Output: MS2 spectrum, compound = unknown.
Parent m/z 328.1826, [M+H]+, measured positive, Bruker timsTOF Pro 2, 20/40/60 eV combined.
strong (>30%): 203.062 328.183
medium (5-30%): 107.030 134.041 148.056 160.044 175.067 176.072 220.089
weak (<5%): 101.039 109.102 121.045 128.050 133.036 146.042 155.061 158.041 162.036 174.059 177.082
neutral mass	327.1747
fragments	220.089 C11H11FN3O+; 203.062 C11H8FN2O+; 175.067 C10H8FN2+; 148.056 C9H7FN+; 134.041 C8H5FN+
formula	C19H22FN3O
groups	amide, benzene ring, pyrazole, aryl fluoride
smiles	Cn1cc(-c2ccc(F)c(C(=O)NC3CC3C3CCCC3)c2)cn1
